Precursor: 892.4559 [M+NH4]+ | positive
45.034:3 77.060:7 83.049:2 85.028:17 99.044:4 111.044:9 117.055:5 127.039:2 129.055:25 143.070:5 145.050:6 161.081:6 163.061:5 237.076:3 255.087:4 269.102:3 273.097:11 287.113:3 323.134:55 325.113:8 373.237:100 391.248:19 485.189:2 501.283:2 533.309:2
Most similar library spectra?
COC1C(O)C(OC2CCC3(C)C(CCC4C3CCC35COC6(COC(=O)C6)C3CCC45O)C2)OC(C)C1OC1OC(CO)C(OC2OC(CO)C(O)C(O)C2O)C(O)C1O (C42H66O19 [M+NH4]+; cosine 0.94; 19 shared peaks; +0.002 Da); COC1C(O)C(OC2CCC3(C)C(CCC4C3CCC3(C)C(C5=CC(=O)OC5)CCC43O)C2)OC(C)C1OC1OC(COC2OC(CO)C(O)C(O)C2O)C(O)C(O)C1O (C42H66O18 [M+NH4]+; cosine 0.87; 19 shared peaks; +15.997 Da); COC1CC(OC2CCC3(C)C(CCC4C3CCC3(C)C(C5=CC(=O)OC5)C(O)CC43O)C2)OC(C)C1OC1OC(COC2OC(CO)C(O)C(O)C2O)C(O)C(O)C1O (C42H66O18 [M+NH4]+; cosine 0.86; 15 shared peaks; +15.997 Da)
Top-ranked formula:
C42H66O19
Identify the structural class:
Organooxygen compounds / Carbohydrates and carbohydrate conjugates
Substructures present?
lactone; alcohol; methoxy; glycoside
Which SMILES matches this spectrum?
COC1C(O)C(OC2CCC3(C)C(CCC45CCC6C7(COC(=O)C7)OC4(O)C6(C)CCC35)C2)OC(C)C1OC1OC(CO)C(OC2OC(CO)C(O)C(O)C2O)C(O)C1O
Instrument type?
Orbitrap ID-X
CE:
NCE 15%
